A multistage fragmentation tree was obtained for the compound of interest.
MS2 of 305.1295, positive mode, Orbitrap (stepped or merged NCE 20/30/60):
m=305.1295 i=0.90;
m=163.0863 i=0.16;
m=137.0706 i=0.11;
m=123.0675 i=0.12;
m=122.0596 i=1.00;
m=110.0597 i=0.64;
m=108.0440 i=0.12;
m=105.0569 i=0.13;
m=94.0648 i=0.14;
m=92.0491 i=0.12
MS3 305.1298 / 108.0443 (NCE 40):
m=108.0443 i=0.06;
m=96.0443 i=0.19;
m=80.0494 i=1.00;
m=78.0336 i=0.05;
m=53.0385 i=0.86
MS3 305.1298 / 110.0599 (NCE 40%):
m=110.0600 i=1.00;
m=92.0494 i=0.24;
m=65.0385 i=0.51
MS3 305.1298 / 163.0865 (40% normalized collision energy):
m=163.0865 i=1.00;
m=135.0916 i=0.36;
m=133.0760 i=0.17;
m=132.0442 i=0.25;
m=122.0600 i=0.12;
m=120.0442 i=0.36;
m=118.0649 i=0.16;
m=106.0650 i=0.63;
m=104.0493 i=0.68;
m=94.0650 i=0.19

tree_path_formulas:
C16H18FN2O3+, minus C10H12FNO2 gives C6H6NO+
C16H18FN2O3+, minus C10H10FNO2 gives C6H8NO+
C16H18FN2O3+, minus C7H7FO2 gives C9H11N2O+
Q: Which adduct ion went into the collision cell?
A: [M+H]+
Q: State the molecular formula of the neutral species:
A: C16H17FN2O3
Q: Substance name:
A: 2-(4-FLUOROPHENOXY)-N-[(2-METHOXYPYRIDIN-3-YL)METHYL]-N-METHYLACETAMIDE
Q: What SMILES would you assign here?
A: n1cccc(CN(C)C(=O)COc2ccc(F)cc2)c1OC
